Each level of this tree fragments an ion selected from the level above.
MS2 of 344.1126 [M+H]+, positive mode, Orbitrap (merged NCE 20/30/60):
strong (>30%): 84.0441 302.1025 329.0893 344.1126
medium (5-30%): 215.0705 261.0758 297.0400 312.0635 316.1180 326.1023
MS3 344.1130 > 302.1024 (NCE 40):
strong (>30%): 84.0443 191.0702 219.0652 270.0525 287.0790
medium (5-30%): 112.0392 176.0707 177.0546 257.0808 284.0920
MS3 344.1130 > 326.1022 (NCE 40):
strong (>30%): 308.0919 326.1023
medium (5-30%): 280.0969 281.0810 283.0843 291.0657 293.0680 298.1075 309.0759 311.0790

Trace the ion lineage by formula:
C18H18NO6+ -(C2H2O)-> C16H16NO5+
C18H18NO6+ -(H2O)-> C18H16NO5+
{"formula": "C18H17NO6", "np_class": "Polyketides / Aromatic polyketides", "smiles": "CC(=O)c1c(O)c(C)c(O)c2c1OC1=CC(=O)C(=C(C)N)C(=O)C12C", "name": "Usenamine A"}
